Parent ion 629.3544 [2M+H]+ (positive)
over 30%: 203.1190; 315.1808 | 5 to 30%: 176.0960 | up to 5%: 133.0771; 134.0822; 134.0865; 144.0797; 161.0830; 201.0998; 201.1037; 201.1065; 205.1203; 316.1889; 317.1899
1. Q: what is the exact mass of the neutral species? 314.1743
2. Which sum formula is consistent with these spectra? C17H22N4O2
3. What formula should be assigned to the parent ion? C34H45N8O4+
4. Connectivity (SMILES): CC(=O)N1CCc2cc(NC(C)c3nc(C(C)C)no3)ccc21
5. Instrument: Bruker timsTOF Pro 2
6. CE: 20/40/60 eV combined
7. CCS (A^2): 252.0
